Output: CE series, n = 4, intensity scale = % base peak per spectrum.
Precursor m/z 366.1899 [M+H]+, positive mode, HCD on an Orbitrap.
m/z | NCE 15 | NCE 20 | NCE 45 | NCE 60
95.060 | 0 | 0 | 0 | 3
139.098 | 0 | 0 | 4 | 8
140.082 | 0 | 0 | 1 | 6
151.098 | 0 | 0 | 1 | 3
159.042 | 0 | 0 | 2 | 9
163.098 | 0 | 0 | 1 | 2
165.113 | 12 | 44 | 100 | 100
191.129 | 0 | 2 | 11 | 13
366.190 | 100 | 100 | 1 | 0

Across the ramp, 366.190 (C18H23F3N5+) is the base peak at the low end and 165.113 (C8H13N4+) at the high end.
Question: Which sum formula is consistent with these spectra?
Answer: C18H22F3N5
Question: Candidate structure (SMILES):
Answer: CN(C)c1ccnc(N2CCN(Cc3ccccc3C(F)(F)F)CC2)n1
Question: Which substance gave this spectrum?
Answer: N,N-dimethyl-2-(4-{[2-(trifluoromethyl)phenyl]methyl}piperazin-1-yl)pyrimidin-4-amine
